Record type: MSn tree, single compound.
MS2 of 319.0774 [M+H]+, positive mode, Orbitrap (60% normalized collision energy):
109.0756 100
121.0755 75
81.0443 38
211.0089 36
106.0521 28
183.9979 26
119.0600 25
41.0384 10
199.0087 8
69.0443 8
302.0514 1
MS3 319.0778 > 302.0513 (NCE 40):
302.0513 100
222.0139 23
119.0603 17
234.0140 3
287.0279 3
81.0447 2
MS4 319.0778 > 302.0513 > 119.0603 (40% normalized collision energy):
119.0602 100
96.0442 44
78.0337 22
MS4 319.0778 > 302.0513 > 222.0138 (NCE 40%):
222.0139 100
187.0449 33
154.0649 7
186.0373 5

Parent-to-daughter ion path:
C15H16ClN4S+ -(H3N)-> C15H13ClN3S+ -(C8H6ClNS)-> C7H7N2+
C15H16ClN4S+ -(H3N)-> C15H13ClN3S+ -(C4H4N2)-> C11H9ClNS+
Question: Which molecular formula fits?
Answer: C15H15ClN4S
Question: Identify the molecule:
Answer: 7-chloro-2-{3-[(1H-imidazol-1-yl)methyl]azetidin-1-yl}-4-methyl-1,3-benzothiazole
Question: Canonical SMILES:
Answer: Cc1ccc(Cl)c2sc(N3CC(Cn4ccnc4)C3)nc12
